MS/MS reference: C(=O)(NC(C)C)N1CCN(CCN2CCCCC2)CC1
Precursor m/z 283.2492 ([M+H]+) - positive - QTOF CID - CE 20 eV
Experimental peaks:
strong (>30%): 198.197 [C11H24N3+] 283.250 [C15H31N4O+] 112.113 [C7H14N+] 198.161 [C10H20N3O+]
medium (5-30%): 113.109 [C6H13N2+]
Ion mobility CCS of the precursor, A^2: 164.2
